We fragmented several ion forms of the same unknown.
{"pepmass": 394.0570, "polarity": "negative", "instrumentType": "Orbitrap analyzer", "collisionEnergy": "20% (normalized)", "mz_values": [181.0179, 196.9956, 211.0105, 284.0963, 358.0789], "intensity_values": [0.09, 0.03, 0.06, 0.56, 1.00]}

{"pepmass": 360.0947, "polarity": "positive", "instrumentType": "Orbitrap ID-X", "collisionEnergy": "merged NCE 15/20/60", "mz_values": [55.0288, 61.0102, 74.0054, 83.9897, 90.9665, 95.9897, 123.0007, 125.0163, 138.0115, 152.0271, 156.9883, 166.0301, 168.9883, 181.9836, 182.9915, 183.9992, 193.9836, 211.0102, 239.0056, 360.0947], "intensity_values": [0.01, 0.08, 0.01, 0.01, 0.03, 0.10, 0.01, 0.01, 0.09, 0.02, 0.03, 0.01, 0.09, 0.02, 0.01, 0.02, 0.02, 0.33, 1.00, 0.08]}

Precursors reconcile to 359.0876 from 394.0570 as [M+Cl]-; 359.0874 from 360.0947 as [M+H]+.
1. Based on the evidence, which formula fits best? C16H17N5OS2
2. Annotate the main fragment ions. from the [M+Cl]- precursor, 358.0789 C16H16N5OS2-, 196.9956 C6H5N4S2-
3. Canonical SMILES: CSc1nc(N)nc(SCC(=O)Nc2c(C)cccc2C)c1C#N
